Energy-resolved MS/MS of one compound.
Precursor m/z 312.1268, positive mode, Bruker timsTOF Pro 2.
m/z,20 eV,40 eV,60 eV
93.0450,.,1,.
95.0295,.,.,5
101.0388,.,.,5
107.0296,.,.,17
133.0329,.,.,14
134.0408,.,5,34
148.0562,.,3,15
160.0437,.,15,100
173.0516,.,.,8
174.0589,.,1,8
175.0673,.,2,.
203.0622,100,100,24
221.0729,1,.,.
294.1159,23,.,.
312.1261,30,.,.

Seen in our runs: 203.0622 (C11H8FN2O+) tops the low-energy scan, 160.0437 (C9H5FN2+) tops the high-energy scan.
What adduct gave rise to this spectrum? [M+H]+
Proposed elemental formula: C16H14FN5O
Which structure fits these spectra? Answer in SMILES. c1(C(=O)NCc2cnccn2)cc(C)n(-c2ccc(F)cc2)n1
